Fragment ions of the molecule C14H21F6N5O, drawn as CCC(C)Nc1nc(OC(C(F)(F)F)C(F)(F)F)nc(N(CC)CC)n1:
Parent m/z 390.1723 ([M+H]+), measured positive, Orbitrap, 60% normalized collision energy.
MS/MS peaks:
306.0779, 100; 96.0552, 58; 278.0468, 51; 236.0248, 50; 99.0912, 49; 124.0864, 44; 68.0239, 43; 334.1091, 40; 138.0770, 34; 71.0600, 34; 211.0296, 31; 43.0289, 23; 57.0695, 19; 110.0456, 18; 264.0559, 16; 154.0718, 13
